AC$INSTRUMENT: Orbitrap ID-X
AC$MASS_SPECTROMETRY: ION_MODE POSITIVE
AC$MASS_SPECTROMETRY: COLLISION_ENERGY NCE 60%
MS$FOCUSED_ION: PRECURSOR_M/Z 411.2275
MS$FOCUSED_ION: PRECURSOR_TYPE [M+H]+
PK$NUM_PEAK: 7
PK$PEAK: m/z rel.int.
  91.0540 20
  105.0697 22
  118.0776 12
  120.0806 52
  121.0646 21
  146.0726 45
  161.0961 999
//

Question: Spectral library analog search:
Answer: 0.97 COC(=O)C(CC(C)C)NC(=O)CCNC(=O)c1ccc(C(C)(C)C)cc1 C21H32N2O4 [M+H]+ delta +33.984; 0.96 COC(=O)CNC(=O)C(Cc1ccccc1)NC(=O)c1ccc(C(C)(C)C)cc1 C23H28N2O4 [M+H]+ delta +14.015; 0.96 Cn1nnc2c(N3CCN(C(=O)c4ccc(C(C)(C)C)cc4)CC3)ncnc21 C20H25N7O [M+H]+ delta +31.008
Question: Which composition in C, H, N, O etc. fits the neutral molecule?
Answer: C24H30N2O4
Question: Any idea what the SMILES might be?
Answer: COC(=O)C(Cc1ccccc1)NC(=O)CCNC(=O)c1ccc(C(C)(C)C)cc1
